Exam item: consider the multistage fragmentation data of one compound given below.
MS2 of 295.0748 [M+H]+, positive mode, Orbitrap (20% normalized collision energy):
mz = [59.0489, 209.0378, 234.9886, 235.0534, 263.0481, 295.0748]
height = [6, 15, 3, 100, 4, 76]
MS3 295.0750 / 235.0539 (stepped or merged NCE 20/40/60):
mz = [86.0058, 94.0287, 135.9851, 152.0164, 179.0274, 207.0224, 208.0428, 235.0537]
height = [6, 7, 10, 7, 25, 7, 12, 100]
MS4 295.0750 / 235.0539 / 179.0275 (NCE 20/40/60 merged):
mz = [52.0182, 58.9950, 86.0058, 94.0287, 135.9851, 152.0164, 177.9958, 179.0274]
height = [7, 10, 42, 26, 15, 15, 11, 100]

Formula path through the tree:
C13H15N2O4S+, minus C2H4O2 gives C11H11N2O2S+, minus C3H4O gives C8H7N2OS+
MolecularFormula: C13H14N2O4S. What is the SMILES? C(=O)(Nc1nc2cc3c(cc2s1)OCCO3)C(C)OC.
